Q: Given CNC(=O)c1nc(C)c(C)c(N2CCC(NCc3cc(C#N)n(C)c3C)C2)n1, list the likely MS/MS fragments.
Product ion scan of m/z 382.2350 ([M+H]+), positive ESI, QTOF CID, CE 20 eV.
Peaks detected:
133.0766 100 C8H9N2+
248.1505 10 C12H18N5O+
250.1668 61 C12H20N5O+
262.1671 4 C13H20N5O+
382.2351 51 C20H28N7O+
Collision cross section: 188.5
